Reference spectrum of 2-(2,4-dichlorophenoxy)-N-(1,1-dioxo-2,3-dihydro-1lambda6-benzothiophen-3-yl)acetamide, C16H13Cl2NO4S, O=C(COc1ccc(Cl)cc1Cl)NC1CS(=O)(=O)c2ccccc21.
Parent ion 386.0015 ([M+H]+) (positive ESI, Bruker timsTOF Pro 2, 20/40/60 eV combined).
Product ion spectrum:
103.0546; 1.000 = C8H7+
167.0167; 0.819 = C8H7O2S+
219.9932; 0.737 = C8H8Cl2NO2+
174.9715; 0.593 = C7H5Cl2O+
196.0432; 0.452 = C9H10NO2S+
77.0389; 0.306 = C6H5+
